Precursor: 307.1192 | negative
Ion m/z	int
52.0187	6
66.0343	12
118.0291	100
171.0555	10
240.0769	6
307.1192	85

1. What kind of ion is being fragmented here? [M-H]-
2. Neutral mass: 308.1273
3. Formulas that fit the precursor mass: C9H20N6O4S (-0.6 ppm), C16H20O6 (+1.6 ppm), C17H16N4O2 (-2.8 ppm), C14H25FO2S2 (-4.9 ppm); 20 CHNOPSFCl formulas within 5 ppm
4. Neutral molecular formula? C17H16N4O2
5. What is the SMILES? C1Oc2ccccc2-c2n[nH]c(C(=O)NCCn3cccc3)c21
6. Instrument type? Orbitrap ID-X
7. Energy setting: stepped or merged NCE 20/45/60
